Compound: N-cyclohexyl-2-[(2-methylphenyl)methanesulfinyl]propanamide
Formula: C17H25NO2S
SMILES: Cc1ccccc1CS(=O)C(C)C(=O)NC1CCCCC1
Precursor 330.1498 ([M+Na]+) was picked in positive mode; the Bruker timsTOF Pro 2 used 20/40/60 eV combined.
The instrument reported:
above 30% of base peak	225.080 [C9H16NNaO2S+] / 330.151 [C17H25NNaO2S+]
5-30%	120.079 [C6H11NNa+] / 176.105 [C9H15NNaO+] / 177.113 [C9H16NNaO+]
below 5%	177.035 [C8H10NaOS+]
